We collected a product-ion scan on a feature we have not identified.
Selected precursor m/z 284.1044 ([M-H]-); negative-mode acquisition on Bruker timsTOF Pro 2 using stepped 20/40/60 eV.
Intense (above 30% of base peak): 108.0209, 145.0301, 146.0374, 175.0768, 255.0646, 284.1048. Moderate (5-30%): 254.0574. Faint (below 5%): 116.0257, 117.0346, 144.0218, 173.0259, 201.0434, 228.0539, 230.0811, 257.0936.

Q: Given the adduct [M-H]-, what is the neutral mass? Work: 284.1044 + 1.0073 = 285.1117 Da.
Formula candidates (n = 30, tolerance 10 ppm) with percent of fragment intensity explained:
C15H15N3O3 +1.2 ppm, 99%
C8H15N9OS -1.2 ppm, 99%
C10H16ClN7O +4.2 ppm, 99%
Rather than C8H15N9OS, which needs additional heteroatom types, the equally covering C15H15N3O3 is selected (+1.2 ppm, RDBE 10).
Formulas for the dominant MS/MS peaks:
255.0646 C13H9N3O3-, loss of C2H5
254.0574 C13H8N3O3-, loss of C2H6
175.0768 C11H11O2-, loss of C4H3N3O
146.0374 C7H4N3O-, loss of C8H10O2
145.0301 C9H5O2-, loss of C6H9N3O
117.0346 C8H5O-, loss of C7H9N3O2
108.0209 C4H2N3O-, loss of C11H12O2
In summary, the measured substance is CCOc1ccc2c(c1)C=C(C(=O)Nc1cn[nH]c1)CO2, of composition C15H15N3O3.
